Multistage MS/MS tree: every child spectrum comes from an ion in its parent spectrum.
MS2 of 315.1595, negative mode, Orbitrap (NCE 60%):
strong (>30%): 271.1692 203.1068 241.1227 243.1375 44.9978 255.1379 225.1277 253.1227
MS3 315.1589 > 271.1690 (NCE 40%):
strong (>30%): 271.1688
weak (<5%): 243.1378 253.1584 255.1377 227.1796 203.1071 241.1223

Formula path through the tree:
C19H23O4- -(CO2)-> C18H23O2-
1. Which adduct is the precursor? [M-H]-
2. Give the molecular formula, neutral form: C19H24O4
3. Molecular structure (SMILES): C=CC1(C)C=C2C(=O)OC(=O)C3=C(CCCC3(C)C)C2(O)CC1
4. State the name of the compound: 11a-Hydroxy-4,4,9-trimethyl-9-vinyl-1,2,3,4,9,10,11,11a-octahydrodibenzo[c,e]oxepine-5,7-dione
